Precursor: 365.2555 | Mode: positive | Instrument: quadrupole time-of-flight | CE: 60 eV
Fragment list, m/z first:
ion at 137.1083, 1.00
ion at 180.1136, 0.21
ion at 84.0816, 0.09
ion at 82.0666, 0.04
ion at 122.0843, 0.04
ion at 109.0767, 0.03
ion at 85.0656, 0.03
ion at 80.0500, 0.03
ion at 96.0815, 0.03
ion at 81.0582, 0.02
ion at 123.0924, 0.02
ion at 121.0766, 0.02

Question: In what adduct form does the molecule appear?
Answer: [M+H]+
Question: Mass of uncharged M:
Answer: 364.2474
Question: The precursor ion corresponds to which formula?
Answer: C19H33N4O3+
Question: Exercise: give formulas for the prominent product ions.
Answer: 180.1136 C9H14N3O+; 137.1083 C8H13N2+; 122.0843 C7H10N2+; 84.0816 C5H10N+; 82.0666 C5H8N+
Question: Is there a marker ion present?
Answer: 84.0816 = tetrahydropyridinium (piperidine type)
Question: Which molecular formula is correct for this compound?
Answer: C19H32N4O3
Question: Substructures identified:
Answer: urea, piperidine, pyrazole
Question: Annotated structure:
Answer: n1(C)nc(C)c(CCNC(=O)N2CCC(OCC3CCCO3)CC2)c1C
